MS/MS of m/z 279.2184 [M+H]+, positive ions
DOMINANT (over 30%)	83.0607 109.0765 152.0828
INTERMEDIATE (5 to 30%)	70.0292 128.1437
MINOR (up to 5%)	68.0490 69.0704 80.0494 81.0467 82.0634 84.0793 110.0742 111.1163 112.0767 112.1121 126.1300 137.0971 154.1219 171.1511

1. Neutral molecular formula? C15H26N4O
2. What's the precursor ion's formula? C15H27N4O+
3. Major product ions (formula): 152.0828 C7H10N3O+, 109.0765 C6H9N2+, 83.0607 C4H7N2+
4. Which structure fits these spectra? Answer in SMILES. CC(NC(=O)N1CCCC(C)(C)CC1)c1cnn(C)c1
5. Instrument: Bruker timsTOF Pro 2
6. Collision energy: 40 eV
7. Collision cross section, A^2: 176.2
